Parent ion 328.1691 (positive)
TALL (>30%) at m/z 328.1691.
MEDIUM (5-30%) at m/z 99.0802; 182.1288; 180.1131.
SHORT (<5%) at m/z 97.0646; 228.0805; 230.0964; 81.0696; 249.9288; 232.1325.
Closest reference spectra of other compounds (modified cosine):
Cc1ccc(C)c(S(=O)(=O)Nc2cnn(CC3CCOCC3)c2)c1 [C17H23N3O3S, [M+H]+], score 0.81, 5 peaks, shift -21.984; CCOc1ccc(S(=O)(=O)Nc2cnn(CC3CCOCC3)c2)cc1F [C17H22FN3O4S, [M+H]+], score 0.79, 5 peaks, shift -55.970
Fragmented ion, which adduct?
[M+H]+
What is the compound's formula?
C15H25N3O3S
Structural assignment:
O=S(=O)(Nc1cnn(CC2CCOCC2)c1)C1CCCCC1
Instrument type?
Orbitrap ID-X
Collision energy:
NCE 20%
